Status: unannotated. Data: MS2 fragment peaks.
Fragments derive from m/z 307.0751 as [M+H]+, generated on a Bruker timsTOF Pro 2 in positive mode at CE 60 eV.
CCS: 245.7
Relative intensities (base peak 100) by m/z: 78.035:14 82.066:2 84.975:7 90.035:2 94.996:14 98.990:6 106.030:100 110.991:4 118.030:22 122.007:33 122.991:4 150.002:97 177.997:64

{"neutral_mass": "306.0674", "fragments": "177.997 C8H4NO2S+, 150.002 C7H4NOS+, 106.030 C6H4NO+", "formula": "C14H14N2O4S", "smiles": "CC1(C(=O)O)CCN(C(=O)c2csc(-c3ccoc3)n2)C1"}
